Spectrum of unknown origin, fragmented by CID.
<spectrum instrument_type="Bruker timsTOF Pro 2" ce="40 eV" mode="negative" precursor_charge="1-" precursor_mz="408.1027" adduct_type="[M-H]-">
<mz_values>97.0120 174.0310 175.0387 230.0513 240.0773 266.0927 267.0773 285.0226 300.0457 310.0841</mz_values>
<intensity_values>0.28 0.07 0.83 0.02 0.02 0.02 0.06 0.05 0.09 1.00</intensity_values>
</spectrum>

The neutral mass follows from [M-H]- as 408.1027 + 1.0073 = 409.1100 Da.
Note: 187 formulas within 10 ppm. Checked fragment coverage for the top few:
C19H13F2N7O2 +0.2 ppm, 100%
C14H19N9O2S2 -0.8 ppm, 100%
C21H19N3O4S +0.9 ppm, 100%
Peak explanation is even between C21H19N3O4S and C19H13F2N7O2. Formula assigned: C21H19N3O4S (+0.9 ppm, RDBE 14).
Fragments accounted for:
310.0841 C16H12N3O4-, loss of C5H6S
300.0457 C14H10N3O3S-, loss of C7H8O
267.0773 C15H11N2O3-, loss of C6H7NOS
174.0310 C8H4N3O2-, loss of C13H14O2S
97.0120 C5H5S-, loss of C16H13N3O4
Top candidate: benzyl 7-methyl-5-(5-methylthiophen-2-yl)-2,4-dioxo-1H,2H,3H,4H,5H,8H-pyrido[2,3-d]pyrimidine-6-carboxylate, C21H19N3O4S, SMILES CC1=C(C(=O)OCc2ccccc2)C(c2ccc(C)s2)c2c([nH]c(=O)[nH]c2=O)N1
Similar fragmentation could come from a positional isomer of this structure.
